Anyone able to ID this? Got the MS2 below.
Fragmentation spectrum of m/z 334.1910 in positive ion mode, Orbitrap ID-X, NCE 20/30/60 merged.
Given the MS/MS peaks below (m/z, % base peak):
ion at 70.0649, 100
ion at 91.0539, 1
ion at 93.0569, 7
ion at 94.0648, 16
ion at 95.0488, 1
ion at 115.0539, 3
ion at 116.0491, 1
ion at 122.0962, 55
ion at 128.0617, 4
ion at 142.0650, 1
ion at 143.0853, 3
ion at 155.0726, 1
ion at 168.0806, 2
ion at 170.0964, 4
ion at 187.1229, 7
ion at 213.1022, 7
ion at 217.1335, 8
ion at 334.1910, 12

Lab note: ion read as [M+H]+, so M = 334.1910 - 1.0073 = 333.1837 Da.
The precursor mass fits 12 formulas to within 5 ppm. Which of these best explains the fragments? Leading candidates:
C11H21F2N9O 0.0 ppm, 96%
C21H23N3O -1.2 ppm, 100%
C14H20FN9 +3.5 ppm, 93%
C18H24FN3O2 -4.6 ppm, 100%
Result: C21H23N3O (-1.2 ppm, RDBE 12). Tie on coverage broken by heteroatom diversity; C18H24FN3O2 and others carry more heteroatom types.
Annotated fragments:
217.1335 C13H17N2O+, loss of C8H7N
187.1229 C12H15N2+, loss of C9H9NO
122.0962 C8H12N+, loss of C13H12N2O
94.0648 C6H8N+, loss of C15H16N2O
70.0649 C4H8N+, loss of C17H16N2O; pyrrolinium (proline/pyrrolidine immonium)
Here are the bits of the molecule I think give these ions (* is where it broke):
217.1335 *C1CCCN1C(=O)Nc1ccc(CC)cc1
187.1229 *N1CCCC1C(C#N)c1ccccc1
122.0962 *Nc1ccc(CC)cc1
70.0649 *C1CCCN1*
Formula C21H23N3O - structure CCc1ccc(NC(=O)N2CCCC2C(C#N)c2ccccc2)cc1.
